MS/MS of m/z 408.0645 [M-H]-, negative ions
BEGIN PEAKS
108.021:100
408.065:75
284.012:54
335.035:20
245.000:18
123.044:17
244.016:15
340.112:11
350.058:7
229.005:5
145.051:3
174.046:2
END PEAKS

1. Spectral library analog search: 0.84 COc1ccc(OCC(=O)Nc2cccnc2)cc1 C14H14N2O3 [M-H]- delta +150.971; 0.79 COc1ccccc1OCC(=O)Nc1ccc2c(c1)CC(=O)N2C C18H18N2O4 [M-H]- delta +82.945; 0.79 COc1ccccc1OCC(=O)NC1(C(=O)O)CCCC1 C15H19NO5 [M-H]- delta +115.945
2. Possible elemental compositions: C18H12ClF4N5 (+0.1 ppm), C22H16ClNO5 (+0.2 ppm), C13H25Cl2NO7S (-2.7 ppm), C10H19ClF3N7OS2 (-3.8 ppm); 109 CHNOPSFCl formulas within 5 ppm
3. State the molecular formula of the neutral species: C22H16ClNO5
4. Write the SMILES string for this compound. c1(OCC(=O)Nc2ccc3c(=O)c4cccc(Cl)c4oc3c2)ccc(OC)cc1
5. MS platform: Orbitrap ID-X
6. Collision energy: merged NCE 20/45/60
